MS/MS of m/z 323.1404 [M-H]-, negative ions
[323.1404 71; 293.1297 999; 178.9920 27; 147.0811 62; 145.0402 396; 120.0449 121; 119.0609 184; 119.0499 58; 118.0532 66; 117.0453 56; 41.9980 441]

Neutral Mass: 324.1474
Candidate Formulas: C19H20N2O3 (+0.9 ppm), C11H21F5N2O3 (+1.4 ppm), C11H24N4O5S (+2.9 ppm), C14H21ClN6O (+3.5 ppm), C13H21N6O2P (+4.1 ppm); 23 CHNOPSFCl formulas within 5 ppm
Formula: C19H20N2O3
Neutral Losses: CH2O (formaldehyde) to 293.1297
Diagnostic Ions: 41.9980 = cyanate
Smiles: O=C(Nc1cnc2c(c1)COCC2)c1cccc(C2CCOC2)c1
Instrument: Orbitrap ID-X
Collision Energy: NCE 60%
